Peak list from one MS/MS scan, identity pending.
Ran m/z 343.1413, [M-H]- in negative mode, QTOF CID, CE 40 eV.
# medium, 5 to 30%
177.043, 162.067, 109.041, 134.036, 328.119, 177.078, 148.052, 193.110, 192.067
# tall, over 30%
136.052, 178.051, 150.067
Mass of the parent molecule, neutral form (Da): 344.1485
Annotated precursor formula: C17H19N4O4-
Product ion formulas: 178.051 C9H8NO3-, 177.043 C7H5N4O2-, 162.067 C8H8N3O-, 150.067 C7H8N3O-, 136.052 C6H6N3O-
Peak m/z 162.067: C8H8N3O-
What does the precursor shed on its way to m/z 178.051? C8H11N3O
Neutral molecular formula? C17H20N4O4
Sum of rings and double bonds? 10
Functional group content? amide, phenol, methoxy, aniline nitrogen, benzene ring, piperazine, pyrimidine
What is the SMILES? COc1cccc(C(=O)N2CCN(c3cc(O)ncn3)CC2)c1OC
